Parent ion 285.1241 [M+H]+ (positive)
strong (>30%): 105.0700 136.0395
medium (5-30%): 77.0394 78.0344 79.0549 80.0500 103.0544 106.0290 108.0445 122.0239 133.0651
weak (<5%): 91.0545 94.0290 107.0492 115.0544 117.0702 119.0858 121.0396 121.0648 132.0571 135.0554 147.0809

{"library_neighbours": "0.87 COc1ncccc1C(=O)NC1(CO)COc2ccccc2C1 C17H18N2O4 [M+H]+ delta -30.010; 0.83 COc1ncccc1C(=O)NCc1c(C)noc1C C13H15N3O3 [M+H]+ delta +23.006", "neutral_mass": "284.1161", "formula": "C16H16N2O3", "rdbe": "10", "smiles": "COc1ncccc1C(=O)NC1COc2ccccc2C1", "instrument": "Bruker timsTOF Pro 2", "collision_energy": "40 eV", "ccs": "165.2"}
